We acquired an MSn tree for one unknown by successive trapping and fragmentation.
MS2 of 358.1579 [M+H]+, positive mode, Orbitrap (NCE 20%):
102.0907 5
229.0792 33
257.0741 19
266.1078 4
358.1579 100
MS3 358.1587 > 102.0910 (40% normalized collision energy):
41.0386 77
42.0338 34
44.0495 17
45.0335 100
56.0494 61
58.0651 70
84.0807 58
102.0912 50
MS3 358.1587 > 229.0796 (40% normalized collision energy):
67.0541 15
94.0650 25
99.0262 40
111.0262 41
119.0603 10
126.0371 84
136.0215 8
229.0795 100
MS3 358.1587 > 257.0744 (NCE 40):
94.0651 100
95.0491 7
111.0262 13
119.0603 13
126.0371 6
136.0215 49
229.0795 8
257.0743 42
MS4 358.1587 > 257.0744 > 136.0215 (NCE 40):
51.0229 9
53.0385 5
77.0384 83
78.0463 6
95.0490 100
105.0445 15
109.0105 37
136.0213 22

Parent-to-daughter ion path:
C19H24N3O2S+ -(C14H12N2OS)-> C5H12NO+
C19H24N3O2S+ -(C6H11NO2)-> C13H13N2S+
C19H24N3O2S+ -(C5H11NO)-> C14H13N2OS+ -(C7H7NO)-> C7H6NS+
{"formula": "C19H23N3O2S", "smiles": "CC1CN(C(=O)C2CCCc3sc(Nc4ccccc4)nc32)CCO1"}
